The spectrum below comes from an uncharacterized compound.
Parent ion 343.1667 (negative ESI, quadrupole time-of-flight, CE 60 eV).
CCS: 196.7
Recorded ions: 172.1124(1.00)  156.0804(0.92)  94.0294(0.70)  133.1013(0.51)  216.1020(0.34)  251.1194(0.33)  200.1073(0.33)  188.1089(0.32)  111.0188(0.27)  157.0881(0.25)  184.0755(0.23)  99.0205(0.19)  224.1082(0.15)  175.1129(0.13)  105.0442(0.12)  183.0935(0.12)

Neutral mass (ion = [M-H]-): 343.1667 + 1.0073 = 344.1740 Da.
51 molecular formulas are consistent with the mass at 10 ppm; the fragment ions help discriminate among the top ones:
C12H24N8O2S -0.9 ppm, 86%
C19H24N2O4 +1.1 ppm, 100%
C13H25N6O3P +4.1 ppm, 98%
C12H21FN8O3 +5.6 ppm, 100%
C17H21FN6O -6.1 ppm, 95%
Tied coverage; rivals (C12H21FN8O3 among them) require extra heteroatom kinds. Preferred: C19H24N2O4, +1.1 ppm, RDBE 9.
Going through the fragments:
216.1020 C13H14NO2-, loss of C6H9NO2
172.1124 C12H14N-, loss of C7H9NO4
156.0804 C11H10N-, loss of C8H13NO4
133.1013 C10H13-, loss of C9H10N2O4
94.0294 C5H4NO-, loss of C14H19NO3
Compound: methyl 2-{2-[(4-tert-butylphenyl)formamido]acetamido}pent-4-ynoate. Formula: C19H24N2O4. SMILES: O=C(OC)C(CC#C)NC(=O)CNC(=O)c1ccc(C(C)(C)C)cc1.
